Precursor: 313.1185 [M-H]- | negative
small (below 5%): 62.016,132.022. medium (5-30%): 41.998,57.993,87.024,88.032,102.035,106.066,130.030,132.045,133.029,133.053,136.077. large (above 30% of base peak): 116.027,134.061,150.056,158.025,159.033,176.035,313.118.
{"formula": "C17H18N2O4", "class": "Benzenoids > Benzene and substituted derivatives > Phenylacetamides", "groups": "amide, alcohol, benzene ring", "smiles": "C(C(=O)N(CCO)c1ccccc1)c1ccc(C(=O)NO)cc1", "name": "HPOB", "instrument": "Orbitrap ID-X, MSn scans merged into one pseudo-MS2", "collision_energy": "stepped or merged NCE 20/30/40/60"}
